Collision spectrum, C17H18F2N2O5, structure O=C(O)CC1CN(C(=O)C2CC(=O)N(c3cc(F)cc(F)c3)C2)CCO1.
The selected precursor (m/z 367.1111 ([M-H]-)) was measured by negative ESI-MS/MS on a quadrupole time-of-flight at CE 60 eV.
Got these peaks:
Mz <- c(87.0104, 88.0185, 98.0243, 99.0080, 108.0248, 128.0317, 137.0472, 138.0562, 149.0481, 151.0361, 152.0312, 154.0106, 196.0581, 222.0365)
abundance <- c(3, 6, 7, 4, 6, 100, 3, 4, 3, 5, 18, 5, 6, 5)
label <- c("C3H3O3-", "C6H2N-", "C4H4NO2-", "C4H3O3-", "C6H3FN-", "C6H4F2N-", NA, "C7H8NO2-", "C8H7NO2-", NA, "C8H4F2N-", "C7H2F2NO-", "C10H8F2NO-", NA)
Collision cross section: 191.7
